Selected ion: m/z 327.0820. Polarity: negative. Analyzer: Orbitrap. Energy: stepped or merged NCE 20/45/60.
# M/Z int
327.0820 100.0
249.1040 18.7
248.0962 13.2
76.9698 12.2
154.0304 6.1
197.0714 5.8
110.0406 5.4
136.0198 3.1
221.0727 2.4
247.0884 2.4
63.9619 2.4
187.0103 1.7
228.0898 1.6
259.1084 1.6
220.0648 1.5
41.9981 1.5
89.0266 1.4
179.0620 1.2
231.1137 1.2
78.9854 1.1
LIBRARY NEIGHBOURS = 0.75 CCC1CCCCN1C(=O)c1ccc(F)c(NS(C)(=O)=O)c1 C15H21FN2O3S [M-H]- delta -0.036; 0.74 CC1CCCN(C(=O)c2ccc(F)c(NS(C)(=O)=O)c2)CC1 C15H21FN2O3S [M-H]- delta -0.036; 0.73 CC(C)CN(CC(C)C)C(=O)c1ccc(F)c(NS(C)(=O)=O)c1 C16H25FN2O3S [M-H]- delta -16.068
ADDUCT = [M-H]-
FORMULA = C14H17FN2O4S
FRAGMENTS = 249.1040 C13H14FN2O2-; 248.0962 C13H13FN2O2-; 76.9698 CHO2S-
GROUPS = amide; aniline nitrogen; sulfonamide; benzene ring; morpholine; aryl fluoride
SMILES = CS(=O)(=O)Nc1cc(C(=O)N2CCOCC23CC3)ccc1F
